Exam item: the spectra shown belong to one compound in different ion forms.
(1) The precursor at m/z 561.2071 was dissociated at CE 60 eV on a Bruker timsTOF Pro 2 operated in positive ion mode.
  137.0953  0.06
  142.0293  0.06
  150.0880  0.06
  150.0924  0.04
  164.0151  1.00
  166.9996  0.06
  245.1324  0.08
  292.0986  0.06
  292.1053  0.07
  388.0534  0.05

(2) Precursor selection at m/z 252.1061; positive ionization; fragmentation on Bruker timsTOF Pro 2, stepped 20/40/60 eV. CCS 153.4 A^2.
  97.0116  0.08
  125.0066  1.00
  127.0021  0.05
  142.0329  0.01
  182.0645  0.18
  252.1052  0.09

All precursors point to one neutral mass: 269.1089 from 561.2071 as [2M+Na]+; 269.1094 from 252.1061 as [M+H-H2O]+.
formula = C13H19NO3S
fragments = from the [M+H-H2O]+ precursor, 182.0645 C9H12NOS+, 125.0066 C6H5OS+, 97.0116 C5H5S+
smiles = Cc1ccsc1C(=O)NC(C)(C)C(C)(C)C(=O)O
